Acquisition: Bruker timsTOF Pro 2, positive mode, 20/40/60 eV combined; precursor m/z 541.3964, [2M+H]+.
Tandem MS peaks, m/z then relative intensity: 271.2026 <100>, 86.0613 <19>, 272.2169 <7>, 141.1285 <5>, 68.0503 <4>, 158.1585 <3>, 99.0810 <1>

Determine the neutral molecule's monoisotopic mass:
270.1943
Formula:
C14H26N2O3
Assigned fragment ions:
271.2026 C14H27N2O3+, 141.1285 C9H17O+, 86.0613 C4H8NO+, 68.0503 C4H6N+
What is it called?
N-(2,2-diethyl-3-methoxycyclobutyl)morpholine-3-carboxamide
Top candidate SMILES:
CCC1(CC)C(NC(=O)C2COCCN2)CC1OC
